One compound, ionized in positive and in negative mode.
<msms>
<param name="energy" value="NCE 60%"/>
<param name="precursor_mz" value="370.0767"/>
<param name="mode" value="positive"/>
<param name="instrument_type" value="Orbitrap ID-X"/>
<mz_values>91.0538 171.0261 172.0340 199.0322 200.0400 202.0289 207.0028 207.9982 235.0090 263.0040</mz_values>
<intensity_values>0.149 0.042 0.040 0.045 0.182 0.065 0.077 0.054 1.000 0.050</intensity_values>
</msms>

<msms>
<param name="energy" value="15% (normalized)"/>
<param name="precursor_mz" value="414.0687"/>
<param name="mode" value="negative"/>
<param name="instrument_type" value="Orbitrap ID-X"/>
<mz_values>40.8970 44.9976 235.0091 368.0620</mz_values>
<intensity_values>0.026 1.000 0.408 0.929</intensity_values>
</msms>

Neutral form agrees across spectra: 369.0694 from 370.0767 as [M+H]+, 369.0705 from 414.0687 as [M+HCOO]-.
{"formula": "C19H16ClN3OS", "fragments": "from the [M+HCOO]- precursor, 368.0620 C19H15ClN3OS-, 235.0091 C11H8ClN2S-", "smiles": "O=C(CSc1ccc(-c2ccc(Cl)cc2)nn1)NCc1ccccc1"}
